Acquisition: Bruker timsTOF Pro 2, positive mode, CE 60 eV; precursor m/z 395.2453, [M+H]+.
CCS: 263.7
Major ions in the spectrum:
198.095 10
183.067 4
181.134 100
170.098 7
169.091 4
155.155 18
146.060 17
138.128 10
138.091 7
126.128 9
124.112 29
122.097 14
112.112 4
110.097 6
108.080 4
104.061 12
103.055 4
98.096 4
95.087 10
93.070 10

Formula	C23H30N4O2
Smiles	CN1CCCC2(CCN(C(=O)NCc3ccc(Cn4ccccc4=O)cc3)C2)C1
